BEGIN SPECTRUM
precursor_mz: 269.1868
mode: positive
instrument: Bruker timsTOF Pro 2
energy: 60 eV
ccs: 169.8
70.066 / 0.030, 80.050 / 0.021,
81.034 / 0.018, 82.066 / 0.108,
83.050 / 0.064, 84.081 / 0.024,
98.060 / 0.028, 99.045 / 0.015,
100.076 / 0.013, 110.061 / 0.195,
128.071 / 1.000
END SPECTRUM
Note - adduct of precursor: [M+H]+. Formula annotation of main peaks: 128.071 C6H10NO2+, 110.061 C6H8NO+, 83.050 C5H7O+, 82.066 C5H8N+, 70.066 C4H8N+. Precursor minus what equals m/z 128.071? C8H15NO. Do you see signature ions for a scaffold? 70.066 = pyrrolinium (proline/pyrrolidine immonium). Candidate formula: C14H24N2O3. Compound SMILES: CC1CCCCC1NC(=O)CN1CCC(C(=O)O)C1.
